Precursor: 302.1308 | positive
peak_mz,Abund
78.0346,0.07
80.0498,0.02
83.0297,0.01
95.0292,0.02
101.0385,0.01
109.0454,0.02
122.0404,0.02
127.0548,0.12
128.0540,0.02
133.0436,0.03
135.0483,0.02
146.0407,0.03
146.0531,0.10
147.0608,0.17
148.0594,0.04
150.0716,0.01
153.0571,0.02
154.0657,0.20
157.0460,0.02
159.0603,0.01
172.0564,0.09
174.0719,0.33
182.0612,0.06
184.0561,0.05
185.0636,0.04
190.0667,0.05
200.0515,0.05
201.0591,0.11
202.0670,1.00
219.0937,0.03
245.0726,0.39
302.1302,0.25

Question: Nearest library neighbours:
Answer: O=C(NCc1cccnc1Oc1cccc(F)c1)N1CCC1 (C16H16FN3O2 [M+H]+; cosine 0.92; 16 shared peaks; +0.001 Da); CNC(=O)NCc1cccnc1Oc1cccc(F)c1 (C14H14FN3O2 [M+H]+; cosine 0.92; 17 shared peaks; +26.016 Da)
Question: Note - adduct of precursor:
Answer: [M+H]+
Question: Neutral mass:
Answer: 301.1227
Question: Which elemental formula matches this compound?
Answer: C16H16FN3O2
Question: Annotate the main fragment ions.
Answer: 245.0726 C13H10FN2O2+, 202.0670 C12H9FNO+, 201.0591 C12H8FNO+, 200.0515 C12H7FNO+, 190.0667 C11H9FNO+, 184.0561 C12H7FN+, 174.0719 C11H9FN+, 172.0564 C11H7FN+
Question: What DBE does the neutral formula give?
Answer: 10
Question: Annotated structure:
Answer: O=C(NCc1cccnc1Oc1cccc(F)c1)NC1CC1
Question: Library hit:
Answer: 3-cyclopropyl-1-{[2-(3-fluorophenoxy)pyridin-3-yl]methyl}urea
Question: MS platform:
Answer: Bruker timsTOF Pro 2
Question: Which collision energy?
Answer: stepped 20/40/60 eV
Question: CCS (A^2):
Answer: 170.5
